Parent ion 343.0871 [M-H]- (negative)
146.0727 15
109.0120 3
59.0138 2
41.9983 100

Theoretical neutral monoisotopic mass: 344.0943
Possible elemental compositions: C16H16N4O3S (+0.2 ppm), C24H12N2O (-1.7 ppm), C12H20F3N2O2PS (+2.5 ppm), C14H21N2O4PS (-4.6 ppm); 44 CHNOPSFCl formulas within 5 ppm
Formula: C16H16N4O3S
PRECURSOR_FORMULA: C16H15N4O3S-
Any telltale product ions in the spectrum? 41.9983 = cyanate
Present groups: carboxylic acid, amide, thiophene, pyrazole, pyrimidine
Compound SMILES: Cc1cc2ncc(C(=O)NC(CC(=O)O)c3cccs3)c(C)n2n1
Instrument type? Orbitrap ID-X
Which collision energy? NCE 60
